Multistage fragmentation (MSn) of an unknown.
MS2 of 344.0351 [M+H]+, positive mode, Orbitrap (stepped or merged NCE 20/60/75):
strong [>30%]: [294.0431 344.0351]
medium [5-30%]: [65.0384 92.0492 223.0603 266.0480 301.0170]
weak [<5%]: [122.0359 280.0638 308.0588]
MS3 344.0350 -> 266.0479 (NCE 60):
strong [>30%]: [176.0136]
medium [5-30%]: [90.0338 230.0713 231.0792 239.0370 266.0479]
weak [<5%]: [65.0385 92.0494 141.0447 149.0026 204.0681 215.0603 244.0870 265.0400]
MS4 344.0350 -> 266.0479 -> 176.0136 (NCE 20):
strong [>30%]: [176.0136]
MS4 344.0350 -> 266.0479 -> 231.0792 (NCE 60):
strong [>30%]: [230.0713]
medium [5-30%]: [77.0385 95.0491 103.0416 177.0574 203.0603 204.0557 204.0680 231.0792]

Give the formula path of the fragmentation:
C17H12Cl2N3O+ -(C2H3ClO)-> C15H9ClN3+ -(Cl)-> C15H9N3+
Question: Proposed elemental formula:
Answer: C17H11Cl2N3O
Question: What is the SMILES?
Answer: Cn1c(=O)c(-c2nc3ccccc3[nH]2)c(Cl)c2cc(Cl)ccc21
